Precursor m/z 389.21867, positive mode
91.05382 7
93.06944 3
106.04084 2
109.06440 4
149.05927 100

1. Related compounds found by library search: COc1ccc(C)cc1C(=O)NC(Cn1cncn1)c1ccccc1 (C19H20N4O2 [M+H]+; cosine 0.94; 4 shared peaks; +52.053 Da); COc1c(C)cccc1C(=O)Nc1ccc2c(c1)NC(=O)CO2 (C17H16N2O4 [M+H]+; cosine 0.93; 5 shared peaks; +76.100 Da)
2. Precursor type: [M+H]+
3. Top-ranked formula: C20H28N4O4
4. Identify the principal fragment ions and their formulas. 149.05927 C9H9O2+; 109.06440 C7H9O+; 91.05382 C7H7+
5. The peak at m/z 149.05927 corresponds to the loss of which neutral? C11H20N4O2
6. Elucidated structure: O=C(CCNC(N)=O)NC12CCCC1N(C(=O)c1ccc(C)cc1OC)CC2
7. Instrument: Orbitrap ID-X
8. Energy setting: NCE 60
